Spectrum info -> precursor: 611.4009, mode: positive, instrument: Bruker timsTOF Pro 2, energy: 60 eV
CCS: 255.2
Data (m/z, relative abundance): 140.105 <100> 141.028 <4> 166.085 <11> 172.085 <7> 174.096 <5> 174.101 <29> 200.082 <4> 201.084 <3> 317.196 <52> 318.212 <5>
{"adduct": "[2M+Na]+", "formula": "C15H26N4O2", "groups": "alcohol, urea, pyridine", "smiles": "C(=O)(Nc1ccc(C)nc1N(C)C)NC(CO)C(C)(C)C"}
